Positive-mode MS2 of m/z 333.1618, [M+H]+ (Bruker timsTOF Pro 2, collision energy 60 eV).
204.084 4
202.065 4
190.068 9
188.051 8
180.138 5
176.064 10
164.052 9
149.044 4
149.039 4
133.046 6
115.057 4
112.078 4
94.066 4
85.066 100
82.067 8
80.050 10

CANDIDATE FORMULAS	C12H27Cl2FN4O (-0.2 ppm), C18H21FN2O3 (+2.7 ppm), C18H24N2O2S (-4.0 ppm), C18H24ClF3 (+8.0 ppm), C23H21FO (-9.4 ppm); 53 CHNOPSFCl formulas within 10 ppm
FORMULA	C18H21FN2O3
GROUPS	amide; benzene ring; piperidine; aryl fluoride
SMILES	CC1(C(=O)N2CCC(c3noc4cc(F)ccc34)CC2)CCOC1
NAME	6-fluoro-3-[1-(3-methyloxolane-3-carbonyl)piperidin-4-yl]-1,2-benzoxazole
